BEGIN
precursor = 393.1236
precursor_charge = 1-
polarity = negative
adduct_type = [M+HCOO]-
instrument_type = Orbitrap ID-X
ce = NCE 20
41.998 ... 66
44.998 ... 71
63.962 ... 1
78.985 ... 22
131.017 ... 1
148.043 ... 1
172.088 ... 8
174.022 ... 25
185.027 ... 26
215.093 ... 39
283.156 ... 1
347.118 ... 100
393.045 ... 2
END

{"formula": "C16H20N4O3S", "precursor_ion": "C17H21N4O5S-", "fragments": "347.118 C16H19N4O3S-; 215.093 C11H11N4O-; 174.022 C6H8NO3S-; 172.088 C10H10N3-; 78.985 CH3O2S-; 41.998 CNO-", "neutral_losses": "CH2O2 (formic acid from the adduct) to 347.118", "smiles": "Cc1cc(NC(=O)NC2(C)CCS(=O)(=O)C2)nn1-c1ccccc1"}
